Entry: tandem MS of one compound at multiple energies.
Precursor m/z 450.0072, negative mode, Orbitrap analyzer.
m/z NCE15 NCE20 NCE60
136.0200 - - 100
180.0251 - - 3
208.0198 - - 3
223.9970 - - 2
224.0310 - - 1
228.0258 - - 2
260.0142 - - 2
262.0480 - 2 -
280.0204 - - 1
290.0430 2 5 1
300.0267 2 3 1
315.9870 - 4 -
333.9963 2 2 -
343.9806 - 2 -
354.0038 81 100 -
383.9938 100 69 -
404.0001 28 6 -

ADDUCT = [M+HCOO]-
FRAGMENTS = 136.0200 C7H3FNO-
FORMULA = C16H8F5NO4S
NAME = HIF-2alpha-IN-1
SMILES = FC1(F)C(O)c2c(ccc(Oc3cc(F)cc(C#N)c3)c2C(F)F)S1(=O)=O
